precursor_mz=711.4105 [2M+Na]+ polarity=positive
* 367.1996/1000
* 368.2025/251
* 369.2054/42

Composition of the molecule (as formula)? C20H28N2O3. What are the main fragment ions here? 367.1996 C20H28N2NaO3+. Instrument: Bruker timsTOF Pro 2. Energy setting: 40 eV. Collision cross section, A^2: 267.6.
